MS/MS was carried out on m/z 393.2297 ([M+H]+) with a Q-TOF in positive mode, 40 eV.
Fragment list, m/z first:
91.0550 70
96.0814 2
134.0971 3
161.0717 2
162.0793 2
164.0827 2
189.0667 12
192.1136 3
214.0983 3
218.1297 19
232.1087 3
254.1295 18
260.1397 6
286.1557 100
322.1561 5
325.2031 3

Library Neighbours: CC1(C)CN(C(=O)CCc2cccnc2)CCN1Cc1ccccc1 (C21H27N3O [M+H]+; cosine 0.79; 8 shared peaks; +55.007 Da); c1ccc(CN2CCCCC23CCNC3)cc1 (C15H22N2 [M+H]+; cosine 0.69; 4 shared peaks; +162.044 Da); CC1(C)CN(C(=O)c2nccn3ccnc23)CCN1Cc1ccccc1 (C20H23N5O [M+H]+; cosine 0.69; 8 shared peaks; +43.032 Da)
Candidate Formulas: C16H28N10S (+1.3 ppm), C20H37FO2S2 (+1.3 ppm), C19H36O6S (-2.1 ppm), C23H28N4O2 (+3.1 ppm), C17H32F4O5 (+9.8 ppm); 55 CHNOPSFCl formulas within 10 ppm
Formula: C23H28N4O2
Smiles: CC1(C)CN(C(=O)c2ccnc(NC(=O)C3CC3)c2)CCN1Cc1ccccc1
Name: N-[4-(4-benzyl-3,3-dimethylpiperazine-1-carbonyl)pyridin-2-yl]cyclopropanecarboxamide
